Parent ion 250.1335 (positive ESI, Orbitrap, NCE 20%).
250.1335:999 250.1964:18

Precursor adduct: [M+H]+. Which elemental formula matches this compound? C16H15N3. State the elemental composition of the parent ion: C16H16N3+.
